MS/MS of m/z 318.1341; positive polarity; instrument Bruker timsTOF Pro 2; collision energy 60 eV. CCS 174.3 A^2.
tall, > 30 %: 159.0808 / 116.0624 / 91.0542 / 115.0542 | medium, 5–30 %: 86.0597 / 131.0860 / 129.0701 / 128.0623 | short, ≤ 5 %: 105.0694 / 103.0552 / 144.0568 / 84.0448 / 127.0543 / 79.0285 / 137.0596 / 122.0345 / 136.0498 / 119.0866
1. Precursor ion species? [M+H]+
2. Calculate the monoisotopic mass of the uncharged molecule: 317.1263
3. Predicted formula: C17H19NO5
4. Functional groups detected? carboxylic acid, amide, benzene ring, morpholine, furan
5. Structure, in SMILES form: Cc1cc2occ(CC(=O)N3CCOC(C(=O)O)C3)c2cc1C
